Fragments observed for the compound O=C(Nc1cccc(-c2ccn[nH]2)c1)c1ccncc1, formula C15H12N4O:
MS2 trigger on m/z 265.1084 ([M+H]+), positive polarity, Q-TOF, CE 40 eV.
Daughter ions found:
78.035 | 99
79.043 | 100
96.045 | 31
106.030 | 94
116.051 | 24
130.066 | 22
143.061 | 14
159.080 | 27
186.067 | 22
209.108 | 28
265.109 | 25
Collision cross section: 163.9
